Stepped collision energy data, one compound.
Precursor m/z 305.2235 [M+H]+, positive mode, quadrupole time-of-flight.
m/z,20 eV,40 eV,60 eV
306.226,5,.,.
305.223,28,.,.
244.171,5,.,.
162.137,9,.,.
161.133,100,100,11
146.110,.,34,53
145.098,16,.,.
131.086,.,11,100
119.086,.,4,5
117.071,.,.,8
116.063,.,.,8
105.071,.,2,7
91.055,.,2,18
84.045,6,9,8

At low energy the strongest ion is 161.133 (C12H17+), but at high energy 131.086 (C10H11+) outgrows it.
List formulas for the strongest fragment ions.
161.133 C12H17+, 146.110 C11H14+, 145.098 C6H13N2O2+, 131.086 C10H11+, 91.055 C7H7+
What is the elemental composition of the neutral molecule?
C18H28N2O2
Candidate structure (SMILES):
CC(NC(=O)CC1CNCCO1)c1ccc(C(C)(C)C)cc1
